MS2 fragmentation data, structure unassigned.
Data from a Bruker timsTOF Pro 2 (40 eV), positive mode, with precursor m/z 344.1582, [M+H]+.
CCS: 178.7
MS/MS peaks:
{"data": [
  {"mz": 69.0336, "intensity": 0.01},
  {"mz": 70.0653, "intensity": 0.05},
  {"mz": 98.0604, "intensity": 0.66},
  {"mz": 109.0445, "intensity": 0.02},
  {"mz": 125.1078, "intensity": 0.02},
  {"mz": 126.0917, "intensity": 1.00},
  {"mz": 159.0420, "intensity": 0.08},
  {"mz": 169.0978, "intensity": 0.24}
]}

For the [M+H]+ case the neutral comes to 344.1582 - 1.0073 = 343.1509 Da.
Of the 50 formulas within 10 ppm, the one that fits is C16H20F3N3O2 (+0.5 ppm, RDBE 7).
The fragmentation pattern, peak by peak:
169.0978 C8H13N2O2+, loss of C8H8F3N
159.0420 C8H6F3+, loss of C8H15N3O2
126.0917 C7H12NO+, loss of C9H9F3N2O
98.0604 C5H8NO+, loss of C11H13F3N2O
70.0653 C4H8N+, loss of C12H13F3N2O2; pyrrolinium (proline/pyrrolidine immonium)
Annotation: O=C(NCCCN1CCCC1=O)NC(c1ccccc1)C(F)(F)F, C16H20F3N3O2
